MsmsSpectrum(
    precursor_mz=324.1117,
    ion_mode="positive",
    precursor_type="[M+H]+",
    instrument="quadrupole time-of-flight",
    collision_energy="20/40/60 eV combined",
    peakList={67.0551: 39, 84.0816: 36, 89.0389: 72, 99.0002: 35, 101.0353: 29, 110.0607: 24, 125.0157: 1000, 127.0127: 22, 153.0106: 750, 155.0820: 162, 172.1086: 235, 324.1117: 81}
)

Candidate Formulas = C10H21ClF3N3OS (-0.5 ppm), C15H18ClN3O3 (+2.3 ppm), C15H18ClF4N (-6.1 ppm), C10H18ClF4N3O2 (+6.4 ppm); 56 CHNOPSFCl formulas within 10 ppm
Formula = C15H18ClN3O3
Name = N'-(5-chloro-2,3-dihydro-1-benzofuran-3-yl)-N-{[(1s,3s)-3-aminocyclobutyl]methyl}ethanediamide
Smiles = NC1CC(CNC(=O)C(=O)NC2COc3ccc(Cl)cc32)C1
